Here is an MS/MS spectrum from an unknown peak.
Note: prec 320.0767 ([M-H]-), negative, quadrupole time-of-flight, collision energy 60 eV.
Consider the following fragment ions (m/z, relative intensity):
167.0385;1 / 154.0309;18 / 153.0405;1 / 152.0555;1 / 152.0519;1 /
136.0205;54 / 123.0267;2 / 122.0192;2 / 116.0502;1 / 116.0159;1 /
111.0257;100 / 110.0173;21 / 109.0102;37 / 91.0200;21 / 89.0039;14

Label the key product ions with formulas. 154.0309 C7H5FNO2-; 136.0205 C7H3FNO-; 111.0257 C6H4FO-; 110.0173 C6H3FO-; 109.0102 C6H2FO-. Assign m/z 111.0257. C6H4FO-. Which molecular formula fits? C16H16FNO3S. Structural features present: amide, phenol, alcohol, benzene ring, pyrrolidine, thiophene, aryl fluoride. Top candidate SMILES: O=C(c1ccc(F)cc1O)N1CC(CO)C(c2ccsc2)C1.
